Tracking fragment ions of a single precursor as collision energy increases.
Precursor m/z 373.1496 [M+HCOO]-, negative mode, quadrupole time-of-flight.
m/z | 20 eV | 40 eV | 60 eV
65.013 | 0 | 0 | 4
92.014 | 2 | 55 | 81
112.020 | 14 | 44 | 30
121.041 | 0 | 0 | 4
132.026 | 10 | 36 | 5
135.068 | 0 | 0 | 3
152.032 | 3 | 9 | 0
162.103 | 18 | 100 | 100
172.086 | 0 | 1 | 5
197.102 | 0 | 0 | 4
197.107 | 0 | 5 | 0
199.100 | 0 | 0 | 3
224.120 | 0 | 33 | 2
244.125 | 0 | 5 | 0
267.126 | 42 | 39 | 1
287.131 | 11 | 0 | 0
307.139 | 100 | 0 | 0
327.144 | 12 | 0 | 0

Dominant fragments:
327.144 C15H18F3N4O-; 287.131 C15H16FN4O-; 267.126 C15H15N4O-; 224.120 C14H14N3-; 162.103 C9H12N3-; 132.026 C5H4F2NO-; 112.020 C5H3FNO-; 92.014 C5H2NO-
Suggest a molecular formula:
C15H19F3N4O
Putative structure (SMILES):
C1(C(N)=O)CN(c2nc(C)nc3c2CCCC3)CC1C(F)(F)F
